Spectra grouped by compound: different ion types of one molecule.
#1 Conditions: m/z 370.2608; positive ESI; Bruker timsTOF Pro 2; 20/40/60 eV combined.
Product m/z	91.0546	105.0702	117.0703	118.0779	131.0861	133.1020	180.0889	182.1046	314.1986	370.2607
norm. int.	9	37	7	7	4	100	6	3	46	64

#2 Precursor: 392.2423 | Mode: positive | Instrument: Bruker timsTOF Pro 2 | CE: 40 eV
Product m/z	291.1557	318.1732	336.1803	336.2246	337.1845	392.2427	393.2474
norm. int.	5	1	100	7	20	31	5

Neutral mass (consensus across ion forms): 369.2535 from 370.2608 as [M+H]+, 369.2531 from 392.2423 as [M+Na]+
1. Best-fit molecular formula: C21H31N5O
2. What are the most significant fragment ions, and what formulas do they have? from the [M+H]+ precursor, 314.1986 C17H24N5O+; 133.1020 C10H13+; 118.0779 C9H10+; 105.0702 C8H9+; 91.0546 C7H7+
3. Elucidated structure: CC(C)c1ccc(CN2CCN(C(=O)c3ncn(C(C)(C)C)n3)CC2)cc1
